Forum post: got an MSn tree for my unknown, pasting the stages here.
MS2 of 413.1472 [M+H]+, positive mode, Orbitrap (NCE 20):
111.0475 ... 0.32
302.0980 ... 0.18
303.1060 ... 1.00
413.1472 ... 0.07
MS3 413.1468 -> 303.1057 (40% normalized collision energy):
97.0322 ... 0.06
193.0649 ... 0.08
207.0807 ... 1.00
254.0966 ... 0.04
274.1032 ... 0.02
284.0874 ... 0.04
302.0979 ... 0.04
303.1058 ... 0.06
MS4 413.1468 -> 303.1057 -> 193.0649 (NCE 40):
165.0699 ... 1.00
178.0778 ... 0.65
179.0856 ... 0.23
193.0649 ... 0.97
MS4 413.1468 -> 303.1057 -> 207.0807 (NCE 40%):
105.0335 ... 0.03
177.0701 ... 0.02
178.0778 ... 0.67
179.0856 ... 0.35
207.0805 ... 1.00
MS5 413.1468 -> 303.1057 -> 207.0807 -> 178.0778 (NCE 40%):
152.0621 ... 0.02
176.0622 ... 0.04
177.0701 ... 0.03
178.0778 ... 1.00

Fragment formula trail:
C26H19F2N2O+ -(C6H5FN)-> C20H14FNO+ -(C6H5FN)-> C14H9O+
C26H19F2N2O+ -(C6H5FN)-> C20H14FNO+ -(C5H3FN)-> C15H11O+ -(CHO)-> C14H10+
Formula	C26H18F2N2O
Class	Benzenoids / Anthracenes
Smiles	O=C1c2ccccc2C(Cc2ccnc(F)c2)(Cc2ccnc(F)c2)c2ccccc21
